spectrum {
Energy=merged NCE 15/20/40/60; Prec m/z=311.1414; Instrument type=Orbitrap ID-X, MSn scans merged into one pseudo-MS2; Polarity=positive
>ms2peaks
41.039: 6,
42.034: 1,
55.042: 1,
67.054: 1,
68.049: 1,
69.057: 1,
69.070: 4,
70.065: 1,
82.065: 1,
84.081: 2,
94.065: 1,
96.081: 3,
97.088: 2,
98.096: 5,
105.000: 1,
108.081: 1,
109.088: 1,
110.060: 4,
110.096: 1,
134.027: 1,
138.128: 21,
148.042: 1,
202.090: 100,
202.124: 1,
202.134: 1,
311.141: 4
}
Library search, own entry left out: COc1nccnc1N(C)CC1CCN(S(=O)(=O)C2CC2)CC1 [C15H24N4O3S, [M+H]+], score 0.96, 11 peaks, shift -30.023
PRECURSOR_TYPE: [M+H]+
Monoisotopic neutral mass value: 310.1351
Candidate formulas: C13H24FO5P (-1.3 ppm), C16H23O4P (+2.3 ppm), C15H25ClF2S (+2.5 ppm), C15H22N2O3S (-3.2 ppm), C13H16F2N6O (-4.0 ppm); 18 CHNOPSFCl formulas within 5 ppm
Write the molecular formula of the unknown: C15H22N2O3S
What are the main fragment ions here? 202.090 C9H16NO2S+; 138.128 C9H16N+; 110.060 C6H8NO+; 98.096 C6H12N+; 96.081 C6H10N+; 69.070 C5H9+; 41.039 C3H5+
Resolved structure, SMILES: Cc1cnccc1OCC1CCN(S(=O)(=O)C2CC2)CC1
Which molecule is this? 4-{[1-(cyclopropanesulfonyl)piperidin-4-yl]methoxy}-3-methylpyridine
